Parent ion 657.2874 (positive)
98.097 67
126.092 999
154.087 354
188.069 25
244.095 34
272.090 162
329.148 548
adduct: [2M+H]+
formula: C16H19F3N2O2
fragments: 244.095 C12H13F3NO+; 154.087 C8H12NO2+; 126.092 C7H12NO+; 98.097 C6H12N+
smiles: CCN1CC(C(=O)Nc2ccc(C)c(C(F)(F)F)c2)CCC1=O
instrument: Bruker timsTOF Pro 2
collision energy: 60 eV
ccs: 230.0
